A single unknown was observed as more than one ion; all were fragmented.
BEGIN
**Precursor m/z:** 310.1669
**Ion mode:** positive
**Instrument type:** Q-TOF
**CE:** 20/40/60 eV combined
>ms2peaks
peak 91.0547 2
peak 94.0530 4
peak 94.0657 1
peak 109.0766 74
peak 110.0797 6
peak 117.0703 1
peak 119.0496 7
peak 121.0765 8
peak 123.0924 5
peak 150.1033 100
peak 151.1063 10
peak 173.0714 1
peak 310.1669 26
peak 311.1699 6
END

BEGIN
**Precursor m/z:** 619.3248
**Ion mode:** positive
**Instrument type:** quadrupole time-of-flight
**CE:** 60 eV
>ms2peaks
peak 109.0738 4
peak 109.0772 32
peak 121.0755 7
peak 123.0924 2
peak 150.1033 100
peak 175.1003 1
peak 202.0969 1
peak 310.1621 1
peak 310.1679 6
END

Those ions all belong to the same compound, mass 309.1596 from 310.1669 as [M+H]+; 309.1588 from 619.3248 as [2M+H]+.
FORMULA: C17H19N5O
FRAGMENTS: from the [2M+H]+ precursor, 310.1679 C17H20N5O+; 150.1033 C8H12N3+; 121.0755 C7H9N2+; 109.0772 C6H9N2+
SMILES: Cc1ccc(-c2nnc(CN3CCc4c(ncn4C)C3)o2)cc1
